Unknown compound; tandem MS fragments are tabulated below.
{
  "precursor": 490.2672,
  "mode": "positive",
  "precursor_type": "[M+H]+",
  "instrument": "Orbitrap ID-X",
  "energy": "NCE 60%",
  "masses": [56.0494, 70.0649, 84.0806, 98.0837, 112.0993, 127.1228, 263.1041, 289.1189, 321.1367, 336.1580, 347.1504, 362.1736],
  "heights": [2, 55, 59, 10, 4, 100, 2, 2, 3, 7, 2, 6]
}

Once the [M+H]+ adduct is accounted for, M = 490.2672 - 1.0073 = 489.2599 Da.
78 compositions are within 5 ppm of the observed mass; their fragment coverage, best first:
C25H31N9O2 -0.3 ppm, 99%
C27H34F3N3O2 -0.8 ppm, 99%
C20H34F3N9S -2.2 ppm, 99%
Result: C25H31N9O2 (-0.3 ppm, RDBE 15). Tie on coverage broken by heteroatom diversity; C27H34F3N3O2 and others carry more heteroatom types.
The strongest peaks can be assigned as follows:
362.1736 C19H20N7O+, loss of C6H12N2O
336.1580 C17H18N7O+, loss of C8H14N2O
127.1228 C7H15N2+, loss of C18H17N7O2
112.0993 C6H12N2+, loss of C19H20N7O2
98.0837 C5H10N2+, loss of C20H22N7O2
84.0806 C5H10N+, loss of C20H22N8O2
70.0649 C4H8N+, loss of C21H24N8O2
Structural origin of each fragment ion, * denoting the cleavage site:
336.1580 *Nc1cccc2c(-c3ccnc(Nc4cn(C)nc4OC)n3)c[nH]c12
127.1228 *C(C)N1CCN(C)CC1
98.0837 *N1CCN(C)CC1
84.0806 *CCN(C)CC*
The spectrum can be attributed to golidocitinib, C25H31N9O2, COc1nn(C)cc1Nc1nccc(-c2c[nH]c3c(NC(=O)C(C)N4CCN(C)CC4)cccc23)n1.
